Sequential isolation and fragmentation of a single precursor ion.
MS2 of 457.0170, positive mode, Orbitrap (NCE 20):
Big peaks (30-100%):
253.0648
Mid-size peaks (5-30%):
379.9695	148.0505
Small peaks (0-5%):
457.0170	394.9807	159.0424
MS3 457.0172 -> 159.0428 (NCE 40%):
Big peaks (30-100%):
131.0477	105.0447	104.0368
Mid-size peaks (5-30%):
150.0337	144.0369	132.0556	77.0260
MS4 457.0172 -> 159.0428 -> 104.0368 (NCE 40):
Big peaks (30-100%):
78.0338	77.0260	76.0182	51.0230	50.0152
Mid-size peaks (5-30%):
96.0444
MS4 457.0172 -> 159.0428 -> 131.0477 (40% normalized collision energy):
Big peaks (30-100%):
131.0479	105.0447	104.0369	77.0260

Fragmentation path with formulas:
C16H15FIN4O3+ -(C8H10FINO2)-> C8H5N3O+ -(C2HNO)-> C6H4N2+
C16H15FIN4O3+ -(C8H10FINO2)-> C8H5N3O+ -(CO)-> C7H5N3+
Precursor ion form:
[M+H]+
What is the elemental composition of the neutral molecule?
C16H14FIN4O3
Candidate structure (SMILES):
O=C(NOCCO)c1ccc2cncn2c1Nc1ccc(I)cc1F
